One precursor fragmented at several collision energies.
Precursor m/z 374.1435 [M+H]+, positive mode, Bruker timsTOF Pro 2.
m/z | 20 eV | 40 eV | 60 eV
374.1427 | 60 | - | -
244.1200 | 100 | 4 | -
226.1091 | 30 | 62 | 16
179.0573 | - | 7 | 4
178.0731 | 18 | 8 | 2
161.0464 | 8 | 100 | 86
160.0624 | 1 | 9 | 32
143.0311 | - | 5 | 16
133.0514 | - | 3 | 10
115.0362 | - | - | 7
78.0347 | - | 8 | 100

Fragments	226.1091 C12H12N5+, 143.0311 C7H5F2O+
Formula	C18H17F2N5O2
Smiles	Cn1nnc2c(C(=O)NC3CCCC3Oc3cc(F)cc(F)c3)ccnc21
